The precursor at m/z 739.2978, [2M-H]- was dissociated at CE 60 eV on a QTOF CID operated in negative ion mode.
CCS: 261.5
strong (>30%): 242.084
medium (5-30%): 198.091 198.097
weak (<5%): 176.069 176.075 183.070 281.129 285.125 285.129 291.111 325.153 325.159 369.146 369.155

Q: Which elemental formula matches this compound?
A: C20H22N2O5
Q: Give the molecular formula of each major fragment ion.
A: 198.091 C13H12NO-
Q: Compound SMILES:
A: COc1cccc(Nc2ccccc2C(=O)N2CCOC(CC(=O)O)C2)c1
Q: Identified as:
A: 2-(4-{2-[(3-methoxyphenyl)amino]benzoyl}morpholin-2-yl)acetic acid
